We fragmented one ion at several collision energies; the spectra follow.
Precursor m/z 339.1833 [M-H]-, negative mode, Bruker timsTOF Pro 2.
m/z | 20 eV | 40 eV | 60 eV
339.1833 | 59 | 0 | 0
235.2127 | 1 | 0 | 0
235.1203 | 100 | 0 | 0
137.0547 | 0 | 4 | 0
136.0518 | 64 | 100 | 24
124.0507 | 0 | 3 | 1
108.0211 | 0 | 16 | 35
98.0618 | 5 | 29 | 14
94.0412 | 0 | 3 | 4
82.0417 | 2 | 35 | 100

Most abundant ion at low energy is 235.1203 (C11H15N4O2-); at high energy it is 82.0417 (C3H4N3-).
fragments: 235.1203 C11H15N4O2-; 136.0518 C6H6N3O-; 108.0211 C4H2N3O-; 98.0618 C5H8NO-; 82.0417 C3H4N3-
formula: C19H24N4O2
smiles: CC1CC1C(=O)NCCC(=O)Nc1ccnn1CCc1ccccc1
name: 3-[(2-methylcyclopropyl)formamido]-N-[1-(2-phenylethyl)-1H-pyrazol-5-yl]propanamide
